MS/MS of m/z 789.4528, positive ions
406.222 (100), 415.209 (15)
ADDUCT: [2M+Na]+
FORMULA: C21H29N5O2
FRAGMENTS: 406.222 C21H29N5NaO2+
INSTRUMENT: Bruker timsTOF Pro 2
COLLISION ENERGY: 20 eV
CCS: 284.2
